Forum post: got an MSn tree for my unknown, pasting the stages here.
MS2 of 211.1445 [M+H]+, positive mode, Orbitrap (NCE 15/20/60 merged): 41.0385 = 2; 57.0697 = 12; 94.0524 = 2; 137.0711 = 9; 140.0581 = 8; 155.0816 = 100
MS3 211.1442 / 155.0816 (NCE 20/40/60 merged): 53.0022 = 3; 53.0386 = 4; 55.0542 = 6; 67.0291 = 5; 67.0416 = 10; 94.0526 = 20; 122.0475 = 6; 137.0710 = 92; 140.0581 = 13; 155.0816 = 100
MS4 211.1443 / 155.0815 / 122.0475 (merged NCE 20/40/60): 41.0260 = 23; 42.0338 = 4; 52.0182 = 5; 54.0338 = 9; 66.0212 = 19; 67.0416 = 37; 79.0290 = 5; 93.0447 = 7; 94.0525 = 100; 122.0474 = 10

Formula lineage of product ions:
C11H19N2O2+, minus C4H8 gives C7H11N2O2+, minus CH5O gives C6H6N2O+
{"formula": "C11H18N2O2", "smiles": "CC(C)c1cc(C(=O)O)nn1C(C)(C)C"}
